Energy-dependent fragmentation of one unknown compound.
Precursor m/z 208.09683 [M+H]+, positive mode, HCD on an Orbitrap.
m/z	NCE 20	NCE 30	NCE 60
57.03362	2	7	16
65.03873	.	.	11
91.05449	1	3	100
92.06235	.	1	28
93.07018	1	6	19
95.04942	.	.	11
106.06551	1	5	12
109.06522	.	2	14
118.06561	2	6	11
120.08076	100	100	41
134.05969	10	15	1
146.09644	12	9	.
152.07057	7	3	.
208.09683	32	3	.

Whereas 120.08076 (C8H10N+) is the most intense fragment under gentle conditions, 91.05449 (C7H7+) prevails under harsh ones.
{"fragments": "146.09644 C10H12N+; 134.05969 C8H8NO+; 120.08076 C8H10N+; 118.06561 C8H8N+; 106.06551 C7H8N+; 93.07018 C7H9+; 92.06235 C7H8+; 91.05449 C7H7+", "formula": "C11H13NO3", "class": "Benzene and substituted derivatives / Toluenes", "name": "Toloxatone", "smiles": "Cc1cccc(N2CC(CO)OC2=O)c1"}
